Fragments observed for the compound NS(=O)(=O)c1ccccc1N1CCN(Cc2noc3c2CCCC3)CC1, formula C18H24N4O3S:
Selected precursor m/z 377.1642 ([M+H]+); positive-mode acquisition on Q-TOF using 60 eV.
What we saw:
117.058:999[C8H7N+] 130.066:654[C9H8N+] 132.082:823[C9H10N+] 145.078:764 148.022:502[C8H6NS+] 150.038:432[C8H8NS+] 157.077:558[C10H9N2+] 173.108:428[C11H13N2+]
